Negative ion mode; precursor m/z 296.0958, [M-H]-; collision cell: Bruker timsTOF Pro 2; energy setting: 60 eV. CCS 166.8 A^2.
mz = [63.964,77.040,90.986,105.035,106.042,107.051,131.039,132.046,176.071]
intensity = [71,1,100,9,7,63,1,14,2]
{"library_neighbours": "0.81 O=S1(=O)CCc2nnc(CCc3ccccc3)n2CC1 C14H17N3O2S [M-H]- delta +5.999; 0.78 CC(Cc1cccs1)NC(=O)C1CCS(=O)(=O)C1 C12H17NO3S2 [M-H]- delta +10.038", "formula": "C14H19NO4S", "fragments": "132.046 C8H6NO-, 107.051 C7H7O-, 105.035 C7H5O-, 90.986 C2H3O2S-, 63.964 O2S-", "smiles": "Cc1ccc(O)c(C(=O)N2CCC(C)S(=O)(=O)CC2)c1"}
